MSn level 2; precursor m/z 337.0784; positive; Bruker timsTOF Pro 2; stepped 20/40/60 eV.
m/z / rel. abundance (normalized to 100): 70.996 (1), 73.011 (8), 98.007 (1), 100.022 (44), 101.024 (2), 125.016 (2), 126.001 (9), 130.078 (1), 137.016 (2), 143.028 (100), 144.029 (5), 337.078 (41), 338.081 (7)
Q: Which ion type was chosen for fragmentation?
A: [M+H]+
Q: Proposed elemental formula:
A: C16H17ClN2O2S
Q: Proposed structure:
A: Cc1ncsc1C(=O)NC1(c2ccc(Cl)cc2)CCOCC1
